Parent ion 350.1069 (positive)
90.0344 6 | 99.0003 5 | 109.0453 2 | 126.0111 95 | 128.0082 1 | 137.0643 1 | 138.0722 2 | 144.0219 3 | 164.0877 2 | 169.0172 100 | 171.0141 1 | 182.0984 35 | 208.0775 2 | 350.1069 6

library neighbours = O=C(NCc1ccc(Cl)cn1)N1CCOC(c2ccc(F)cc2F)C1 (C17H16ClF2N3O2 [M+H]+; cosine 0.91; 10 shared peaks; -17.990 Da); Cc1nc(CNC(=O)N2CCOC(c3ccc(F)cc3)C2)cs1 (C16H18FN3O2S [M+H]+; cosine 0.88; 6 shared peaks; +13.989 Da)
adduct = [M+H]+
neutral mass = 349.0993
formula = C17H17ClFN3O2
precursor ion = C17H18ClFN3O2+
rdbe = 10
smiles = O=C(NCc1ccc(Cl)cn1)N1CCOC(c2cccc(F)c2)C1
instrument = Bruker timsTOF Pro 2
collision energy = 20/40/60 eV combined
ccs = 181.5
